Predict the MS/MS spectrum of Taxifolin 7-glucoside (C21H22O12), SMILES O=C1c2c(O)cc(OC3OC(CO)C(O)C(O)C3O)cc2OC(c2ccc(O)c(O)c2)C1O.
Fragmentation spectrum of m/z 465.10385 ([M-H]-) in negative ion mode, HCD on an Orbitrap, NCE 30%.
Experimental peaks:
Medium (5 to 30%) | 177.01959, 178.99896, 299.05716, 343.06848
Strong (over 30%) | 125.02454, 275.05695, 285.04135, 303.05209
